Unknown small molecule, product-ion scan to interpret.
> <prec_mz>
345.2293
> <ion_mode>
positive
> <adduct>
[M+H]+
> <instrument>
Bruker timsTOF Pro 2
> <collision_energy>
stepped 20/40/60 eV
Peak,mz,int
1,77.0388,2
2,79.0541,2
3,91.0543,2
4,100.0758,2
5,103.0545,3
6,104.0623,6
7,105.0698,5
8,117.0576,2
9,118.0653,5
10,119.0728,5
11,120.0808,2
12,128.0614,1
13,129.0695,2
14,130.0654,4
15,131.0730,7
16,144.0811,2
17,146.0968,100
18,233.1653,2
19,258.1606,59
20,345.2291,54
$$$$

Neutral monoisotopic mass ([M+H]+): 345.2293 - 1.0073 = 344.2220 Da
Q: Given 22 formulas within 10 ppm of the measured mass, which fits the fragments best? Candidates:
C19H28N4O2 +2.3 ppm, 99%
C9H26F2N10O2 +3.5 ppm, 83%
C12H25FN10O +6.8 ppm, 97%
Chosen: C19H28N4O2. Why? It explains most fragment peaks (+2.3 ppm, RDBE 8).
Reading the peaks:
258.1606 C15H20N3O+, loss of morpholine (C4H9NO)
146.0968 C10H12N+, loss of C9H17N3O2
131.0730 C9H9N+, loss of C10H20N3O2
119.0728 C8H9N+, loss of C11H20N3O2
118.0653 C8H8N+, loss of C11H21N3O2
105.0698 C8H9+, loss of C11H20N4O2
104.0623 C8H8+, loss of C11H21N4O2
Substructures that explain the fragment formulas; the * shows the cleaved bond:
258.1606 *CCc1ccc(NC(C)C(=O)N(C)CCC#N)cc1
146.0968 *CCc1ccc(NC(*)C)cc1
131.0730 *Cc1ccc(NC(*)C)cc1
105.0698 *CCc1ccc(*)cc1
The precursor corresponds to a C19H28N4O2 species with structure CC(Nc1ccc(CCN2CCOCC2)cc1)C(=O)N(C)CCC#N.
